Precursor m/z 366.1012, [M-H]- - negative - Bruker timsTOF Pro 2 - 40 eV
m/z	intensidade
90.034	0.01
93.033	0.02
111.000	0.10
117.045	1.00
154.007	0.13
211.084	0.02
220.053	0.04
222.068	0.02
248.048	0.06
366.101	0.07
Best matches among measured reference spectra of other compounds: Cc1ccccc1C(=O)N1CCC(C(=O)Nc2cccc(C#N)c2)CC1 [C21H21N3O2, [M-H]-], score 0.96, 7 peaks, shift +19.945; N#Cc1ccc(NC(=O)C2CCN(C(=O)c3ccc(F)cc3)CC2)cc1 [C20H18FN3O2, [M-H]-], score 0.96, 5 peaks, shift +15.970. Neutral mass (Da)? 367.1088. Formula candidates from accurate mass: C12H19ClF5N3O2 (-0.3 ppm), C20H18ClN3O2 (-0.8 ppm), C14H19F2NO8 (+1.6 ppm), C18H23ClNO3P (-5.3 ppm); 104 CHNOPSFCl formulas within 10 ppm. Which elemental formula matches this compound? C20H18ClN3O2. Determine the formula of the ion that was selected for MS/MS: C20H17ClN3O2-. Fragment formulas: 248.048 C13H11ClNO2-, 220.053 C12H11ClNO-, 154.007 C7H5ClNO-, 117.045 C7H5N2-, 111.000 C6H4Cl-. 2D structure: N#Cc1ccc(NC(=O)C2CCN(C(=O)c3ccc(Cl)cc3)CC2)cc1.
